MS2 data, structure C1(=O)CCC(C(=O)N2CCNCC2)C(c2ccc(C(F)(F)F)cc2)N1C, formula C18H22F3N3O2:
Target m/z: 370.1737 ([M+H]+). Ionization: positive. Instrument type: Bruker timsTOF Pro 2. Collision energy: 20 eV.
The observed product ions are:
370.174 (100), 183.113 (54), 188.069 (53), 113.072 (12), 243.111 (9), 284.090 (9), 339.132 (5), 155.119 (2), 253.047 (2)
